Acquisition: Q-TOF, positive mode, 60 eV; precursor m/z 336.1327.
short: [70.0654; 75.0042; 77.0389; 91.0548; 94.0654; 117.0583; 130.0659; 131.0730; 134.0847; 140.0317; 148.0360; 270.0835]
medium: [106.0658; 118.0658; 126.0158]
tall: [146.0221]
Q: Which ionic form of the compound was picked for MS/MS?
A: [M+H]+
Q: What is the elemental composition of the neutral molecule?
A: C17H16F3N3O
Q: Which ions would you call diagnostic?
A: 77.0389 = phenyl
Q: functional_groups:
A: amide, aniline nitrogen, benzene ring, pyridine, pyrrolidine, trifluoromethyl
Q: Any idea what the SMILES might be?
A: O=C(c1ncccc1C(F)(F)F)N1CCC(Nc2ccccc2)C1
